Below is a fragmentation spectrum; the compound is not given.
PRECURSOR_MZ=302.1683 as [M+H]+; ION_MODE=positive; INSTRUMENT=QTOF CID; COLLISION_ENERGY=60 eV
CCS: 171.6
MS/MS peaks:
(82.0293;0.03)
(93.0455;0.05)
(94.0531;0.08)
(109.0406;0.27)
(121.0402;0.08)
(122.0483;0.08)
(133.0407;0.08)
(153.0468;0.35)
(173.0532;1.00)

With [M+H]+ as the ion type, we get M = 302.1683 - 1.0073 = 301.1610.
Entry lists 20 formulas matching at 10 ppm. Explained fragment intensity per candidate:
C16H25ClFNO +0.5 ppm, 96%
C15H25FNO2P +1.1 ppm, 100%
C14H21F2N3O2 +2.8 ppm, 100%
C14H24FN3OS -4.6 ppm, 96%
Tie-break: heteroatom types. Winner C14H21F2N3O2 (+2.8 ppm, RDBE 5); runner-up C15H25FNO2P needs more element kinds.
Assign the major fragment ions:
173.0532 C7H7F2N2O+, loss of C7H15NO
121.0402 C6H5N2O+, loss of C8H17F2NO
82.0293 C4H4NO+, loss of C10H18F2N2O
Candidate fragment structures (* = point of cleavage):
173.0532 *C(=O)c1cn(CC(F)F)nc1C
121.0402 *Cn1cc(C(*)=O)c(C)n1
Compound: 1-(2,2-difluoroethyl)-N-[(5,5-dimethyloxolan-2-yl)methyl]-3-methyl-1H-pyrazole-4-carboxamide. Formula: C14H21F2N3O2. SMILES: Cc1nn(CC(F)F)cc1C(=O)NCC1CCC(C)(C)O1.
Isomers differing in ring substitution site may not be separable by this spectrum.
